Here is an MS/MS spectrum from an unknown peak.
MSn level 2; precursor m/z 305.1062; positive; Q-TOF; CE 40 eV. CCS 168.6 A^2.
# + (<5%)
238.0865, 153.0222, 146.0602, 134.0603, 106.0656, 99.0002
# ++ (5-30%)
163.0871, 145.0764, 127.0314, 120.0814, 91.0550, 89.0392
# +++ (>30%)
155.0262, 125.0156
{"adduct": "[M+H]+", "formula": "C16H17ClN2O2", "smiles": "C(N)(=O)c1cc(C)cc(NCc2cc(Cl)ccc2OC)c1"}
